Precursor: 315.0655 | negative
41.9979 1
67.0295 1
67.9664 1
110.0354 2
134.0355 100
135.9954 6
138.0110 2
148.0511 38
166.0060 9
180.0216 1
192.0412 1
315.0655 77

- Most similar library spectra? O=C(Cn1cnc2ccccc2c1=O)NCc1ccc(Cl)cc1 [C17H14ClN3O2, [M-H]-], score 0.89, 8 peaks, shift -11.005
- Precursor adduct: [M-H]-
- Write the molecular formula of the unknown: C15H13ClN4O2
- Major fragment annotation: 166.0060 C8H5ClNO-, 148.0511 C7H6N3O-, 134.0355 C6H4N3O-
- Proposed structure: O=C(Cn1ccn2nccc2c1=O)NCc1ccc(Cl)cc1
- Which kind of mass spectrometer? Orbitrap ID-X
- Collision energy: NCE 20%
